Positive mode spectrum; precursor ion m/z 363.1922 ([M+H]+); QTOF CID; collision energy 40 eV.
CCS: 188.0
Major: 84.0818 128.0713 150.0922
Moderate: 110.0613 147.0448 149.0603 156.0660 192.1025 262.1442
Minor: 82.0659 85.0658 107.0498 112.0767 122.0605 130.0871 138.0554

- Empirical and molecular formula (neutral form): C19H26N2O5
- Proposed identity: 1-[3-acetamido-3-(2-ethoxyphenyl)propanoyl]-3-methylpyrrolidine-3-carboxylic acid
- What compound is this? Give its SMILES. CCOc1ccccc1C(CC(=O)N1CCC(C)(C(=O)O)C1)NC(C)=O
